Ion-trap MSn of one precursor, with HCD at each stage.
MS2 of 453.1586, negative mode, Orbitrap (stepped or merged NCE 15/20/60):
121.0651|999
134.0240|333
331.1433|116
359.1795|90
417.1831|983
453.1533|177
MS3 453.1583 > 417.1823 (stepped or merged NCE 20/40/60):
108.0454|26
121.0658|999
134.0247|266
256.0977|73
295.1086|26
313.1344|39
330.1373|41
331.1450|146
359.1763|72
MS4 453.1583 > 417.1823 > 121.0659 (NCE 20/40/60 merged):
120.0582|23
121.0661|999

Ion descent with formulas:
C25H26ClN2O4- -(ClH)-> C25H25N2O4- -(C17H16N2O3)-> C8H9O-
Adduct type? [M+Cl]-
Which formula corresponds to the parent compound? C25H26N2O4
Which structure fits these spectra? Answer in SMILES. CCOc1ccccc1NC(=O)c1cccc(NC(=O)COc2c(C)cccc2C)c1
